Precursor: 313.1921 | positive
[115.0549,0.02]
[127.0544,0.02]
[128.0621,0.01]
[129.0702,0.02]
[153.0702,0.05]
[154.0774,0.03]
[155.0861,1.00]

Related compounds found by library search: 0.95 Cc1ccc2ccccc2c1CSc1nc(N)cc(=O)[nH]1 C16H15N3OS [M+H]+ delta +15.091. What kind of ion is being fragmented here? [M+H]+. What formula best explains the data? C19H24N2O2. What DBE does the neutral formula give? 9. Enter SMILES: Cc1ccc2ccccc2c1CN1CCCC(O)(CC(N)=O)C1. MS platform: Bruker timsTOF Pro 2. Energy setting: 40 eV. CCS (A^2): 171.5.
